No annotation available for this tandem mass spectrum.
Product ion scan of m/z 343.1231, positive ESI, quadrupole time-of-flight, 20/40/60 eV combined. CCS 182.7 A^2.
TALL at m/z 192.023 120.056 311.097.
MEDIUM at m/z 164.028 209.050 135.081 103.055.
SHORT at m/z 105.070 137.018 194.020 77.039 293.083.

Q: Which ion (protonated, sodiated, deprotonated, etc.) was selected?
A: [M+H]+
Q: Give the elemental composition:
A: C17H18N4O2S
Q: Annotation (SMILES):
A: COC(CNC(=O)c1csc(-c2cnn(C)c2)n1)c1ccccc1
Q: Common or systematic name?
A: N-(2-methoxy-2-phenylethyl)-2-(1-methyl-1H-pyrazol-4-yl)-1,3-thiazole-4-carboxamide
